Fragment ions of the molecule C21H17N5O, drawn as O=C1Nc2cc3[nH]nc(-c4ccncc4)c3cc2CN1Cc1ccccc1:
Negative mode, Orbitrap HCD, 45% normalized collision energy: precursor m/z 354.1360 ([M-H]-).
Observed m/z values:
- +++ (>30%): 221.0828
- ++ (5-30%): 354.1345 262.0726 220.0751 194.0720
- + (<5%): 206.0595
